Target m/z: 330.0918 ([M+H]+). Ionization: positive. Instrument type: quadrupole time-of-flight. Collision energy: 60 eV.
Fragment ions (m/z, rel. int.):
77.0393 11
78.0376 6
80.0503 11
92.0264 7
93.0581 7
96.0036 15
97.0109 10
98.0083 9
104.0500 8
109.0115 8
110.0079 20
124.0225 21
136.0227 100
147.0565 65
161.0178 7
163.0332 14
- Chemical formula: C16H15N3O3S
- Translate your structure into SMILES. COc1ccc(-c2noc(-c3cnc(C4CCCO4)s3)n2)cc1
